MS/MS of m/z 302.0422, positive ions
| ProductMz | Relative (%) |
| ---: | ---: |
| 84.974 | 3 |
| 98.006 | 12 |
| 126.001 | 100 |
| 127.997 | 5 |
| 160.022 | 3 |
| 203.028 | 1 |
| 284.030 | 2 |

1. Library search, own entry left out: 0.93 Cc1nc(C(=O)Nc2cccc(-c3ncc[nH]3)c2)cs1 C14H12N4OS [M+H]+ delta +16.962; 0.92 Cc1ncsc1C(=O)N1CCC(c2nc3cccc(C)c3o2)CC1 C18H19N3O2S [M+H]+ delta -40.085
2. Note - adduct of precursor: [M+H]+
3. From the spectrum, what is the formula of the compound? C14H11N3OS2
4. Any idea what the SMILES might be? Cc1nc(C(=O)Nc2cccc(-c3nccs3)c2)cs1
5. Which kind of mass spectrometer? Bruker timsTOF Pro 2
6. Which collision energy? 40 eV
7. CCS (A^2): 171.7
